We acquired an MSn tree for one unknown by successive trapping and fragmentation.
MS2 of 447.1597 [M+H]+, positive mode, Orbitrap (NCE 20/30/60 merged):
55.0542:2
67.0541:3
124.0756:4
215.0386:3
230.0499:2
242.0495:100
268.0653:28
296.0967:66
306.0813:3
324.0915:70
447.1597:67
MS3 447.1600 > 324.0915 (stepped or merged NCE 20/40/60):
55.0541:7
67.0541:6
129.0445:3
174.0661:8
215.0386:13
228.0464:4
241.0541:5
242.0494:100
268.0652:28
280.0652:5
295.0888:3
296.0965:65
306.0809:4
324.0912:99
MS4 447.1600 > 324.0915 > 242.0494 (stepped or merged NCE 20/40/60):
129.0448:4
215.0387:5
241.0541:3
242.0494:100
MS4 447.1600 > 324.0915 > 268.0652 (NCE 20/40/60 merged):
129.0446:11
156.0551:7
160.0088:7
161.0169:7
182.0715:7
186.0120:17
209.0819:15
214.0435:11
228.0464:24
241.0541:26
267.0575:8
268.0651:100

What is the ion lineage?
C23H23N6O2S+ -(C7H9NO)-> C16H14N5OS+ -(C5H6O)-> C11H8N5S+
C23H23N6O2S+ -(C7H9NO)-> C16H14N5OS+ -(C3H4O)-> C13H10N5S+
formula	C23H22N6O2S
smiles	COc1cccc(NC(=O)C2CCN(c3nc4ccc(-c5cncnc5)nc4s3)CC2)c1
name	N-(3-METHOXYPHENYL)-1-[5-(PYRIMIDIN-5-YL)-[1,3]THIAZOLO[5,4-B]PYRIDIN-2-YL]PIPERIDINE-4-CARBOXAMIDE
